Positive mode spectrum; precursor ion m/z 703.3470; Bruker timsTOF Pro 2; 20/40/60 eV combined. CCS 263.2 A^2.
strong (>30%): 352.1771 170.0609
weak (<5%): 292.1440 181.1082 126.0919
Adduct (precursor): [2M+H]+. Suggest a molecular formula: C19H21N5O2. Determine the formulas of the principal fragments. 352.1771 C19H22N5O2+; 170.0609 C11H8NO+. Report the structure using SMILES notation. COC1CN(C(=O)c2ccc(C3(C#N)CC3)cc2)CC1c1cn(C)nn1.
